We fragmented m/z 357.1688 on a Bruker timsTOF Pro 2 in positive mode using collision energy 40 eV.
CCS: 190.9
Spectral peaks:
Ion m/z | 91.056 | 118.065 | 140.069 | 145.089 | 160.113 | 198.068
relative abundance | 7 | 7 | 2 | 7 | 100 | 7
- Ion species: [M+Na]+
- State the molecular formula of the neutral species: C20H22N4O
- What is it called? N-methyl-N-{[2-(pyrrolidin-1-yl)phenyl]methyl}imidazo[1,2-a]pyridine-2-carboxamide
- SMILES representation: CN(Cc1ccccc1N1CCCC1)C(=O)c1cn2ccccc2n1
